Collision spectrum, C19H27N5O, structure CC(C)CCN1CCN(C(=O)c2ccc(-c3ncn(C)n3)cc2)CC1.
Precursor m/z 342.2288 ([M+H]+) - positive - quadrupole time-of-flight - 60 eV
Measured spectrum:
[(77.039 3.7) = C6H5+, (90.034 14.8) = C6H4N+, (103.055 5.6), (104.050 9.3) = C7H6N+, (115.042 9.9) = C8H5N+, (116.038 2.6), (117.045 22.5), (129.045 5.1) = C8H5N2+, (131.061 18.3), (143.049 9.1) = C10H7O+, (157.064 3.3) = C11H9O+, (158.072 100.0) = C9H8N3+, (186.068 20.9) = C10H8N3O+]
